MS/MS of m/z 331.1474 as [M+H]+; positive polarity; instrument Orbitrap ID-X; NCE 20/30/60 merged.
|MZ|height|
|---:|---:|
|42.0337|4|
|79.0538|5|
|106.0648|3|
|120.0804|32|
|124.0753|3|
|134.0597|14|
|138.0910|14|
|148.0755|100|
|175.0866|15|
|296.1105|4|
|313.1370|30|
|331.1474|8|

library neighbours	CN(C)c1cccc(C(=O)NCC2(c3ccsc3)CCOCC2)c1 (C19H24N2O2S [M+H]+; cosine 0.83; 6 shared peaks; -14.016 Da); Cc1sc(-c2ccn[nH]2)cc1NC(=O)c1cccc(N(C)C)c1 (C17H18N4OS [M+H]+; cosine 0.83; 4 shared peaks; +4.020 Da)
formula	C18H22N2O2S
fragments	313.1370 C18H21N2OS+; 296.1105 C18H18NOS+; 175.0866 C10H11N2O+; 148.0755 C9H10NO+; 134.0597 C8H8NO+; 120.0804 C8H10N+; 79.0538 C6H7+; 42.0337 C2H4N+
neutral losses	H2O (water) to 313.1370
smiles	CN(C)c1cccc(C(=O)NCC2(O)CCCc3sccc32)c1
